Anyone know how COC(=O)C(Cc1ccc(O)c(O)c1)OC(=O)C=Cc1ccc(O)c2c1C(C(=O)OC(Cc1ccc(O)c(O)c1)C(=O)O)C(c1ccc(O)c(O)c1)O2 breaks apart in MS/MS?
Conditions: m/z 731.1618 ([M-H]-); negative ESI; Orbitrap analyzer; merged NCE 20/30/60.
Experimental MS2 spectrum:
109.029   193 C6H5O2-, 173.024   64 C10H5O3-, 185.024   205 C11H5O3-, 186.031   46 C11H6O3-, 201.018   161 C11H5O4-, 219.029   52 C11H7O5-, 221.060   53 C15H9O2-, 249.055   120 C16H9O3-, 277.050   99 C17H9O4-, 279.029   76 C16H7O5-, 293.045   151 C17H9O5-, 295.060   239 C17H11O5-, 321.039   999 C18H9O6-, 339.050   188 C18H11O7-, 519.093   63 C27H19O11-, 533.108   76 C28H21O11-
